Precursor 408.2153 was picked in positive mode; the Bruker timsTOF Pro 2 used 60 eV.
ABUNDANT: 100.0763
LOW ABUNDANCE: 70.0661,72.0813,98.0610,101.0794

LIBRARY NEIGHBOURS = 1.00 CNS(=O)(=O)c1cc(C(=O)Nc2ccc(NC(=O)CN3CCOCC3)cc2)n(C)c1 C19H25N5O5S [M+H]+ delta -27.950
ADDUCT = [M+H]+
NEUTRAL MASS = 407.2070
FORMULA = C21H25N7O2
PRECURSOR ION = C21H26N7O2+
SMILES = C1CN(CCC(=O)Nc2cccc(CNc3cncc(-n4cccn4)n3)c2)CCO1
